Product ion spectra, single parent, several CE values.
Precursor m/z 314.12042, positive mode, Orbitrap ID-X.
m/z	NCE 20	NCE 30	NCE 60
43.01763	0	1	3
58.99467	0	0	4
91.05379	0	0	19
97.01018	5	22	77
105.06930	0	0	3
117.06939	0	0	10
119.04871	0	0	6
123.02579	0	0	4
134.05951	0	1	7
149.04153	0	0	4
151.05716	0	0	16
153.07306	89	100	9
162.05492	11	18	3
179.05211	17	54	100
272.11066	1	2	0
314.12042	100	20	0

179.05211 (C10H11OS+) becomes the base peak at high energy, while 314.12042 (C18H20NO2S+) holds that role at low energy.
What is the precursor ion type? [M+H]+. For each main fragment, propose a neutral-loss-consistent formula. 179.05211 C10H11OS+, 162.05492 C9H8NO2+, 153.07306 C9H13S+, 151.05716 C9H11S+, 97.01018 C5H5S+, 91.05379 C7H7+. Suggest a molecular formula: C18H19NO2S. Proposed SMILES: CC(=O)c1cccc(NC(=O)c2csc3c2CCC(C)C3)c1.
